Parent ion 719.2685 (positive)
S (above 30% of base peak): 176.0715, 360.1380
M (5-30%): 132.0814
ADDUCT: [2M+H]+
FORMULA: C18H21N3O3S
FRAGMENTS: 176.0715 C10H10NO2+, 132.0814 C9H10N+
SMILES: CC(C)Cc1nc(C(=O)NCc2ccc(N3CCOC3=O)cc2)cs1
INSTRUMENT: Bruker timsTOF Pro 2
COLLISION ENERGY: 20/40/60 eV combined
CCS: 253.0
